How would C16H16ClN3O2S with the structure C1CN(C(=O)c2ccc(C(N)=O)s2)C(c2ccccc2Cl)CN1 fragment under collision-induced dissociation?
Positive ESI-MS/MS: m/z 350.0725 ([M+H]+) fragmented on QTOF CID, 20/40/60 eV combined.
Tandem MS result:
abundant | 197.038 153.996 [C6H4NO2S+] 110.991 [C5H3OS+]
less abundant | 350.073 [C16H17ClN3O2S+] 333.046 [C16H14ClN2O2S+] 82.995 [C4H3S+]
low abundance | 154.042 [C8H9ClN+]
Ion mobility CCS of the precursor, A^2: 183.6
